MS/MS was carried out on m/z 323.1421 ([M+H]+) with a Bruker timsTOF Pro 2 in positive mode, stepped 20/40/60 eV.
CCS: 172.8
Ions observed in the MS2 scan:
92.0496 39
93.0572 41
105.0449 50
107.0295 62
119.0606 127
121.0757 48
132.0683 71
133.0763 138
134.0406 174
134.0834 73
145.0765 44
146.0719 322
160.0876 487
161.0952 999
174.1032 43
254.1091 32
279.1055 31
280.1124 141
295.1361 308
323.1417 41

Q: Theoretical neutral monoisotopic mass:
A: 322.1342
Q: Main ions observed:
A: 280.1124 C16H13FN4+, 279.1055 C16H12FN4+, 134.0406 C8H5FN+, 133.0763 C8H9N2+, 107.0295 C7H4F+
Q: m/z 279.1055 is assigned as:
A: C16H12FN4+
Q: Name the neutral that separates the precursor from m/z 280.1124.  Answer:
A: CH3N2
Q: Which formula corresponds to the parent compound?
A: C17H15FN6
Q: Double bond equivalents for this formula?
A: 13
Q: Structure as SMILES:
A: c1(C)ccc(NCc2cc(C#N)ccc2F)cc1-n1nnnc1C
